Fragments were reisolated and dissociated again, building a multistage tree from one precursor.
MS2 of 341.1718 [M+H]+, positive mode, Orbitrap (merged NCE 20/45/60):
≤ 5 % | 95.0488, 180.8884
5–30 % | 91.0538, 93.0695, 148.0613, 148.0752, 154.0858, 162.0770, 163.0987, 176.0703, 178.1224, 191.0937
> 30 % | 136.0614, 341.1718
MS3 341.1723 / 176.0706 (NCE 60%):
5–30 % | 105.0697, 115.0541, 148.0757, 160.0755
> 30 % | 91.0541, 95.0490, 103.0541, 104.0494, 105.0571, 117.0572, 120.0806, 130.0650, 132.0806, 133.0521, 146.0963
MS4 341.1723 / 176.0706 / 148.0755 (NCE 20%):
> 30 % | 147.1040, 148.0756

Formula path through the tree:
C17H21N6O2+, minus C7H11N5 gives C10H10NO2+, minus CO gives C9H10NO+
Molecular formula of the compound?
C17H20N6O2
In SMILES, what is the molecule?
COc1c(C)ccc(NC(=O)C(C)n2cnc3c(N)ncnc32)c1C
